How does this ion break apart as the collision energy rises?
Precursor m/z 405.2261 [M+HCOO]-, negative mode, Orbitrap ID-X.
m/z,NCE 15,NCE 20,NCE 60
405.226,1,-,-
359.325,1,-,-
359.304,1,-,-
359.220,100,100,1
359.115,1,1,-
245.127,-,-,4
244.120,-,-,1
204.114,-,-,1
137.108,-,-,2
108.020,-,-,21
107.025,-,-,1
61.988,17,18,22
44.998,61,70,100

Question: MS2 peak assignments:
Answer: 359.220 C18H27N6O2-, 108.020 C4H2N3O-
Question: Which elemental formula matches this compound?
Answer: C18H28N6O2
Question: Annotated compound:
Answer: 3-tert-butyl-1-methyl-N-{1-[2-(morpholin-4-yl)ethyl]-1H-pyrazol-4-yl}-1H-pyrazole-4-carboxamide
Question: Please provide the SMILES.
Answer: Cn1cc(C(=O)Nc2cnn(CCN3CCOCC3)c2)c(C(C)(C)C)n1
